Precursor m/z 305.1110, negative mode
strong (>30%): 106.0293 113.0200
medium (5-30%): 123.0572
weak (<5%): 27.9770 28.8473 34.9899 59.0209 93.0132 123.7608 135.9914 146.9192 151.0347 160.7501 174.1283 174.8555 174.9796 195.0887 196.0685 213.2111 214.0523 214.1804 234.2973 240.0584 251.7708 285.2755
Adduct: [M-H]-
Neutral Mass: 306.1180
Candidate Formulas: C16H16F2N2O2 (+1.0 ppm), C10H22Cl2F2N4 (-2.2 ppm), C11H19FN4O3S (+6.8 ppm), C22H14N2 (+8.4 ppm); 40 CHNOPSFCl formulas within 10 ppm
Formula: C16H16F2N2O2
Precursor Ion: C16H15F2N2O2-
Smiles: Fc1cc(C2OCCC2NC(=O)CC2(C#N)CC2)ccc1F
Instrument: Bruker timsTOF Pro 2
Collision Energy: 40 eV
Ccs: 178.7
